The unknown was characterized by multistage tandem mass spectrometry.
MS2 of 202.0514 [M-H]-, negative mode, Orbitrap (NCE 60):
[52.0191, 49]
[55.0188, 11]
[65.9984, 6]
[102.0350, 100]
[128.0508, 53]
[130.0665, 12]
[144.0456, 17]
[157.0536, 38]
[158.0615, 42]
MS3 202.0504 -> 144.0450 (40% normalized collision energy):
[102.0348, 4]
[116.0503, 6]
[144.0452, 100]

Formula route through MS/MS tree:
C11H8NO3- -(C2H2O2)-> C9H6NO-
Which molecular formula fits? C11H9NO3. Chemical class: Quinolines and derivatives. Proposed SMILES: O=C(O)Cn1ccc(=O)c2ccccc21.
